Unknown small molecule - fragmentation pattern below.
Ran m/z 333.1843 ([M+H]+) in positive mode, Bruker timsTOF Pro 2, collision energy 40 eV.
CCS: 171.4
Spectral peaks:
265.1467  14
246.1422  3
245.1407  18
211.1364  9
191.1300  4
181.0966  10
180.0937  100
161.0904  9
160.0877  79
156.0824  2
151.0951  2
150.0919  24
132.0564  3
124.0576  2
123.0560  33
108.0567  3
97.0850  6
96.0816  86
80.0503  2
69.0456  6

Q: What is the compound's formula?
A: C16H21FN6O
Q: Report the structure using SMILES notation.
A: CN(CC1CC(F)CN1c1cccnn1)C(=O)CCn1cccn1
